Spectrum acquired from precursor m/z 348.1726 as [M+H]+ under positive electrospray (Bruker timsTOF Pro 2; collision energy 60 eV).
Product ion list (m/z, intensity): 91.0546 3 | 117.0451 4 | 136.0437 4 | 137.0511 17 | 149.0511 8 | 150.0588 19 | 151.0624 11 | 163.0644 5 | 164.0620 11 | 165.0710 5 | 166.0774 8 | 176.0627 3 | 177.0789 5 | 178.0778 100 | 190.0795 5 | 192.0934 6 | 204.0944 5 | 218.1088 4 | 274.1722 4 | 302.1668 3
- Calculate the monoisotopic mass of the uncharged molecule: 347.1645
- PRECURSOR_FORMULA: C18H23FN3O3+
- Which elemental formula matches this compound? C18H22FN3O3
- Double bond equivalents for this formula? 9
- Structure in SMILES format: Cn1c(N2CCC(C3CCC(C(=O)O)O3)CC2)nc2c(F)cccc21
- Structure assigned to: (2R,5S)-5-[1-(4-fluoro-1-methyl-1H-1,3-benzodiazol-2-yl)piperidin-4-yl]oxolane-2-carboxylic acid
